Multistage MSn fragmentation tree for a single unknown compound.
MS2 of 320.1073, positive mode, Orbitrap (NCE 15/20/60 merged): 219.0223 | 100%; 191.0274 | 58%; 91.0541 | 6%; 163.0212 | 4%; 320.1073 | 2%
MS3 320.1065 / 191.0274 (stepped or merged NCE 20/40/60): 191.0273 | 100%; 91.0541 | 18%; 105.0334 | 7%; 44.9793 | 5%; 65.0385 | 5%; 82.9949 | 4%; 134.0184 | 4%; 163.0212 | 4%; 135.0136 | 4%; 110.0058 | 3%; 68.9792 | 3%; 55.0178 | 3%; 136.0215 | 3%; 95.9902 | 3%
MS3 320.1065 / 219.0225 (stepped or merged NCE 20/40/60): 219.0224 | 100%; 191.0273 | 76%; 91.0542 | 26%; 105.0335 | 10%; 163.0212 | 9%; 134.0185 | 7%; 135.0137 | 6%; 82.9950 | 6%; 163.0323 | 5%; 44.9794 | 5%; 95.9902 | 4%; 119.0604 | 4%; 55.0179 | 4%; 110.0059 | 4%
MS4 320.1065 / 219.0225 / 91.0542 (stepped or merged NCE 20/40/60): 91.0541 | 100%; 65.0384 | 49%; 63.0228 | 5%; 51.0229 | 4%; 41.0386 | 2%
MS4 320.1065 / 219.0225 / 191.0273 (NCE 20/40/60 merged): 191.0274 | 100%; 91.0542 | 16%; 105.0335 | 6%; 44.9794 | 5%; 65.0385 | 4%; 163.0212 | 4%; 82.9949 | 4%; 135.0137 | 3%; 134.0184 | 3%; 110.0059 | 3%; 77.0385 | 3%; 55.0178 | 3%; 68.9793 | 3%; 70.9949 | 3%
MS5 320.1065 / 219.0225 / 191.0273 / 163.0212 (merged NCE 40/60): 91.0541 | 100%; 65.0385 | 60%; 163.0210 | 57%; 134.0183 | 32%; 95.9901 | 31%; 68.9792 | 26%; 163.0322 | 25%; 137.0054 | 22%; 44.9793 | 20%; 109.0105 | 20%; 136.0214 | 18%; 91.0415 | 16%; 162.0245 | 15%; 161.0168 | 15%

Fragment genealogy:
C15H18N3O3S+, minus C6H11NO2 gives C9H7N2OS+
C15H18N3O3S+, minus C5H11NO gives C10H7N2O2S+, minus CO gives C9H7N2OS+, minus N2 gives C9H7OS+
Precursor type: [M+H]+
Chemical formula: C15H17N3O3S
Write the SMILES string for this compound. c1(SCC(=O)NCC2CCCO2)ccc(-c2ccco2)nn1
